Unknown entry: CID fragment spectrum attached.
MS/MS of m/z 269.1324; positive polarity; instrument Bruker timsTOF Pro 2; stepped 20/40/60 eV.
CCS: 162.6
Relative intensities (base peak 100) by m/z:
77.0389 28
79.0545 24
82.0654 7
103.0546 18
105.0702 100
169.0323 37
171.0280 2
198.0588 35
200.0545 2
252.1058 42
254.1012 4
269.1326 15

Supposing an [M+H]+ ion, M works out to 269.1324 - 1.0073 = 268.1251 Da.
Even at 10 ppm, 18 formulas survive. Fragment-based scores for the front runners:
C21H16 -0.3 ppm, 57%
C11H14F2N6 +1.2 ppm, 97%
C13H20N2O2S +2.1 ppm, 97%
Candidates C13H20N2O2S and C11H14F2N6 share identical fragment coverage; final call C13H20N2O2S (+2.1 ppm, RDBE 5).
Fragment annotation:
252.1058 C13H18NO2S+, loss of ammonia (H3N)
198.0588 C9H12NO2S+, loss of C4H9N
169.0323 C8H9O2S+, loss of C5H12N2
105.0702 C8H9+, loss of C5H12N2O2S
77.0389 C6H5+, loss of C7H16N2O2S; phenyl
Bond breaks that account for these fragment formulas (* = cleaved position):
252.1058 *C1CCN(S(=O)(=O)c2ccc(C)cc2C)CC1
169.0323 *S(=O)(=O)c1ccc(C)cc1C
105.0702 *c1ccc(C)cc1C
Formula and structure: C13H20N2O2S; Cc1ccc(S(=O)(=O)N2CCC(N)CC2)c(C)c1
